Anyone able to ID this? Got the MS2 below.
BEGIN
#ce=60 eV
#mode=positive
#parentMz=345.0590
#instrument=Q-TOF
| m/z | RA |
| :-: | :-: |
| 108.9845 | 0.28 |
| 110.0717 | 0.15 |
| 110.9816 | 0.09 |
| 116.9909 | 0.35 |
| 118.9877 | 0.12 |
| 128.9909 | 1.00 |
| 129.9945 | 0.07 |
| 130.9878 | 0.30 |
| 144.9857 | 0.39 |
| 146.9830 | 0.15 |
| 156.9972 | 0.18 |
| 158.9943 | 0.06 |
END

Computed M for [M+H]+: 345.0590 - 1.0073 = 344.0517
Accurate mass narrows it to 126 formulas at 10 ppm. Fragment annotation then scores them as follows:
C8H11F3N6O4S +0.8 ppm, 100%
C13H14ClFN4O2S +2.1 ppm, 100%
C9H7F3N10S -3.1 ppm, 100%
Fragment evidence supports C13H14ClFN4O2S and C9H7F3N10S equally; accepted formula C13H14ClFN4O2S at +2.1 ppm with RDBE 8.
Explaining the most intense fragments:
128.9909 C6H3ClF+, loss of C7H12N4O2S
110.0717 C5H8N3+, loss of C8H7ClFNO2S
Likely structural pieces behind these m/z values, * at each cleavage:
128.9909 *c1c(F)cccc1Cl
110.0717 *n1cnnc1C1CC1
Identity: 2-chloro-N-[2-(3-cyclopropyl-4H-1,2,4-triazol-4-yl)ethyl]-6-fluorobenzene-1-sulfonamide, C13H14ClFN4O2S, structure c1ccc(F)c(S(=O)(=O)NCCn2cnnc2C2CC2)c1Cl.
